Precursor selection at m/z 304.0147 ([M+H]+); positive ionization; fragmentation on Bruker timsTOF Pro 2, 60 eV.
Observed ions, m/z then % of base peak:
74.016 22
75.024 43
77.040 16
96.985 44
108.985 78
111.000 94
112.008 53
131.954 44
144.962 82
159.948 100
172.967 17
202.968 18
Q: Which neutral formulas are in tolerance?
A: C10H3FN7O2P (+1.4 ppm), C11H11ClFN3S2 (+2.4 ppm), C12H11Cl2NO4 (+3.0 ppm), C7H9F3N3O3PS (+6.6 ppm), C12H6N3O5P (+9.6 ppm); 63 CHNOPSFCl formulas within 10 ppm
Q: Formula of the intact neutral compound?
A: C12H11Cl2NO4
Q: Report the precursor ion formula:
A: C12H12Cl2NO4+
Q: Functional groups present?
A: carboxylic acid, amide, methoxy, benzene ring, aryl chloride
Q: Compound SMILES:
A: COc1c(Cl)cc(C(=O)NC2(C(=O)O)CC2)cc1Cl
